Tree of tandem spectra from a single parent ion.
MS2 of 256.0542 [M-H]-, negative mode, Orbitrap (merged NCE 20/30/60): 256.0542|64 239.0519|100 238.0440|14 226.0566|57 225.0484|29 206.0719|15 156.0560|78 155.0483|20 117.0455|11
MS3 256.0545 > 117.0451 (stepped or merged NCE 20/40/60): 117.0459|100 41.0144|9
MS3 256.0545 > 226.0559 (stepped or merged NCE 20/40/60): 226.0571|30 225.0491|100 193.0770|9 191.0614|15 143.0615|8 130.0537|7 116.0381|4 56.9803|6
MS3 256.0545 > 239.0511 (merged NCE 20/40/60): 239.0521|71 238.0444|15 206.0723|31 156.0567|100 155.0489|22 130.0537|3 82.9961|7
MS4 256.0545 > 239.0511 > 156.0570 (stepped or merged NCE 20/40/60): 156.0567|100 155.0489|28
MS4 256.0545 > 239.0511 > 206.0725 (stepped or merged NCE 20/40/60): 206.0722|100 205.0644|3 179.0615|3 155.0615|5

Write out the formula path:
C13H10N3OS- -(C6H5NOS)-> C7H5N2-
C13H10N3OS- -(NO)-> C13H10N2S-
C13H10N3OS- -(HO)-> C13H9N3S- -(C4H3S)-> C9H6N3-
C13H10N3OS- -(HO)-> C13H9N3S- -(HS)-> C13H8N3-
FORMULA: C13H11N3OS
SMILES: c12ccccc1nc(CC(=NO)c1cccs1)[nH]2
